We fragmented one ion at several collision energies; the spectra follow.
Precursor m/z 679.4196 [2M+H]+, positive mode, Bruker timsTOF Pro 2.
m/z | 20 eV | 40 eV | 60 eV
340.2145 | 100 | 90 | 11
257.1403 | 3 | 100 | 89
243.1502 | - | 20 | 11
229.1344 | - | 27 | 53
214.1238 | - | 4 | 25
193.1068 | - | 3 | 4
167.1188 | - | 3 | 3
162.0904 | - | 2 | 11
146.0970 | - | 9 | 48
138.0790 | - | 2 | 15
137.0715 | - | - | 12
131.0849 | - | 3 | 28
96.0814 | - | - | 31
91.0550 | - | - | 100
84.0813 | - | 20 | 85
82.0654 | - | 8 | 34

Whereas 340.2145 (C19H26N5O+) is the most intense fragment under gentle conditions, 91.0550 (C7H7+) prevails under harsh ones.
{"fragments": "340.2145 C19H26N5O+; 257.1403 C14H17N4O+; 162.0904 C10H12NO+; 146.0970 C10H12N+; 131.0849 C10H11+; 91.0550 C7H7+; 84.0813 C5H10N+; 82.0654 C5H8N+", "formula": "C19H25N5O", "name": "N-benzyl-N-cyclopropyl-5-methyl-1-(piperidin-4-yl)-1H-1,2,3-triazole-4-carboxamide", "smiles": "Cc1c(C(=O)N(Cc2ccccc2)C2CC2)nnn1C1CCNCC1"}
